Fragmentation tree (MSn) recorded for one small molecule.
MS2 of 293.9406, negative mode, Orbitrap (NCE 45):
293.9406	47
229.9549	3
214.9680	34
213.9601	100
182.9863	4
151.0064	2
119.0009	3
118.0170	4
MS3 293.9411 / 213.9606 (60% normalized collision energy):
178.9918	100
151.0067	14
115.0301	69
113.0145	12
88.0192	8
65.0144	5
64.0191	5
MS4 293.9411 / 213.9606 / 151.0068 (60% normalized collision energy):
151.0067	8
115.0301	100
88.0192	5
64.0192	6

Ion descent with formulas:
C7H5ClN3O4S2-, minus H2NO2S gives C7H3ClN2O2S-
1. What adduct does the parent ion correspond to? [M-H]-
2. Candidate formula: C7H6ClN3O4S2
3. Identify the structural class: Benzothiadiazines
4. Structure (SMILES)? NS(=O)(=O)c1cc2c(cc1Cl)NC=NS2(=O)=O
5. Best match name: chlorothiazide
